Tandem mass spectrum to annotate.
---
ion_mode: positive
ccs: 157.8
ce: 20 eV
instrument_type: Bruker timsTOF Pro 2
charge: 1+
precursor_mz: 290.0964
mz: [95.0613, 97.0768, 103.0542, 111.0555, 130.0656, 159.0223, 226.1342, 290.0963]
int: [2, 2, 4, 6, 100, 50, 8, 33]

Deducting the [M+H-NH3]+ adduct from the precursor gives 290.0964 + 16.0193 = 306.1157 Da.
43 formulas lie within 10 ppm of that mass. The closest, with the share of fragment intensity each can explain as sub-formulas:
C11H19FN4O3S -1.7 ppm, 94%
C14H18N4O2S +2.0 ppm, 98%
C12H20FN2O4P +3.9 ppm, 90%
Note: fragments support C14H18N4O2S best. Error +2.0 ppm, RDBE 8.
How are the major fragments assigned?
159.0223 C5H7N2O2S+, loss of C9H9N
130.0656 C9H8N+, loss of C5H8N2O2S
103.0542 C8H7+, loss of C6H9N3O2S
Each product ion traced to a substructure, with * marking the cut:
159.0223 *S(=O)(=O)c1c(C)cnn1C
130.0656 *C1Cc2ccccc2C1N
Structure: Cc1cnn(C)c1S(=O)(=O)NC1Cc2ccccc2C1N (C14H18N4O2S).
